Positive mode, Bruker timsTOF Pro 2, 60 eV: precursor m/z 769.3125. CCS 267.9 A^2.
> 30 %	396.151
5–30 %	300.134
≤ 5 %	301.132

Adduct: [2M+Na]+
Formula: C17H22F3N3O3
Precursor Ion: C34H44F6N6NaO6+
Rdbe: 7
Smiles: CC(Oc1ncccc1C(=O)NCCC(=O)N1CCCCC1)C(F)(F)F
